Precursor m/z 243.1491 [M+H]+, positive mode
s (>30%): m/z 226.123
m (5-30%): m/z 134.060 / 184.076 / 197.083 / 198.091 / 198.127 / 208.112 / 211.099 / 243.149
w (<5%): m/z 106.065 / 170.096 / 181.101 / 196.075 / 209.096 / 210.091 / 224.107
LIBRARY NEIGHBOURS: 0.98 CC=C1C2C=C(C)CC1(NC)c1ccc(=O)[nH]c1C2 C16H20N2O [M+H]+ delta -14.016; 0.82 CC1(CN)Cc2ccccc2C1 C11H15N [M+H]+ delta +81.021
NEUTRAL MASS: 242.1419
CANDIDATE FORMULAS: C15H18N2O (-0.4 ppm), C7H20ClFN6 (-1.6 ppm)
FORMULA: C15H18N2O
RDBE: 8
CLASS: Quinolones and derivatives
NP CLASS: Alkaloids / Pseudoalkaloids
SMILES: CC=C1C2C=C(C)CC1(N)c1ccc(=O)[nH]c1C2
NAME: Huperzine A
MAIN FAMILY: Lycopodiaceae
INSTRUMENT: Orbitrap ID-X
COLLISION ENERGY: NCE 30
